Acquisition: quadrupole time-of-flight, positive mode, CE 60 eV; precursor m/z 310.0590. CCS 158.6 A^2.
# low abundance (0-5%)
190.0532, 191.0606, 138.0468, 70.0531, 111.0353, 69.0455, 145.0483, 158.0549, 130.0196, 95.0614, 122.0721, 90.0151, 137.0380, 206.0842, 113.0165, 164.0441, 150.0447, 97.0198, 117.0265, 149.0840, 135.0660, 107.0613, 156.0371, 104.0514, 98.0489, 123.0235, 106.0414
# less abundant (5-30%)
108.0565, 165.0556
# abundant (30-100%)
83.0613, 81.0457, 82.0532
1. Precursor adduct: [M+H]+
2. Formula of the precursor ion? C9H11F3N5O2S+
3. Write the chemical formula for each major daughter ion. 111.0353 C5H4FN2+, 83.0613 C4H7N2+, 82.0532 C4H6N2+, 69.0455 C3H5N2+
4. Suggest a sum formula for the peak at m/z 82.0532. C4H6N2+
5. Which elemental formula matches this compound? C9H10F3N5O2S
6. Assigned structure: Cn1cnc(S(=O)(=O)Nc2cn(C)nc2C(F)(F)F)c1
